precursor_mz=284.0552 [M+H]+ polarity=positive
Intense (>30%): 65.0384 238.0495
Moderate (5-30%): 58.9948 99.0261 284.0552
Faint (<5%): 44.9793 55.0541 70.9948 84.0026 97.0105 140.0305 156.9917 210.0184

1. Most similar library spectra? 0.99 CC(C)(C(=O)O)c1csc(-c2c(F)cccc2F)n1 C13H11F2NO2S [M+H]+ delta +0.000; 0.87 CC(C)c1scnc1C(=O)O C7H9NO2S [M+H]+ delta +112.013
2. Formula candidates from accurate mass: C13H11F2NO2S (+0.2 ppm), C8H14F5NS2 (-3.0 ppm), C9H10N5O4P (+3.1 ppm); 24 CHNOPSFCl formulas within 5 ppm
3. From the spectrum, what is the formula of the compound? C13H11F2NO2S
4. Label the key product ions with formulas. 238.0495 C12H10F2NS+; 55.0541 C4H7+
5. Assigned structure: CC(C)(C(=O)O)c1csc(-c2cc(F)ccc2F)n1
6. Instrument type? Orbitrap ID-X
7. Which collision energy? stepped or merged NCE 20/30/60
